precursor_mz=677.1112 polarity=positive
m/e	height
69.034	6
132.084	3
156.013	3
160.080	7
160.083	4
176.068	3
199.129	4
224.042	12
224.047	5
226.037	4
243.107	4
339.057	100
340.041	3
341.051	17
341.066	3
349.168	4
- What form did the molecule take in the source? [2M+H]+
- Identify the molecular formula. C13H14N4O3S2
- Main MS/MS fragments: 69.034 C4H5O+
- Which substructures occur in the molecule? amide; sulfonamide; benzene ring
- Molecular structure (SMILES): Cc1nnc(NS(=O)(=O)c2ccc(NC(=O)C3CC3)cc2)s1
- Name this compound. N-{4-[(5-methyl-1,3,4-thiadiazol-2-yl)sulfamoyl]phenyl}cyclopropanecarboxamide
- Instrument: Bruker timsTOF Pro 2
- Energy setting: 20/40/60 eV combined
- CCS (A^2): 249.9
